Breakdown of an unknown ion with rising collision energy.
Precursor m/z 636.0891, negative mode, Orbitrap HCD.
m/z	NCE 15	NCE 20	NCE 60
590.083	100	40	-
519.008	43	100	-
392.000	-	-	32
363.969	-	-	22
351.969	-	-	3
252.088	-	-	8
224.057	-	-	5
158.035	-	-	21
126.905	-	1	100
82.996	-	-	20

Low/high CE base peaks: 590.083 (C23H25IN7O2S-) / 126.905 (I-).
{"adduct": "[M+HCOO]-", "formula": "C23H26IN7O2S", "class": "Benzene and substituted derivatives / N-phenylureas", "smiles": "O=C(NCCCNc1nc(Nc2cccc(NC(=O)N3CCCC3)c2)ncc1I)c1cccs1"}
